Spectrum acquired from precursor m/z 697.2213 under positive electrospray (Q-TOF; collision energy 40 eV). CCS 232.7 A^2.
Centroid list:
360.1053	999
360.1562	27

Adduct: [2M+Na]+
Formula: C15H14F3N5O
